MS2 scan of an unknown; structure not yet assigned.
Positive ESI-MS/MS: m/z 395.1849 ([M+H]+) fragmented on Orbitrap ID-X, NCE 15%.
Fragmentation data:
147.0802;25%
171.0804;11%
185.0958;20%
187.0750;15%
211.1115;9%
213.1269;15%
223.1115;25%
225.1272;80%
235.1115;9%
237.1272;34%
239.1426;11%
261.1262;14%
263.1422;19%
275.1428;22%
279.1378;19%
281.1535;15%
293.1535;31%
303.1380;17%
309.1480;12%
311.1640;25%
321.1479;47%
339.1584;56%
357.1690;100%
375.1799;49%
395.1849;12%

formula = C21H27FO6
smiles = CC12C=CC(=O)C=C1CCC1C3CC(O)C(O)(C(=O)CO)C3(C)CC(O)C12F
name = triamcinolone
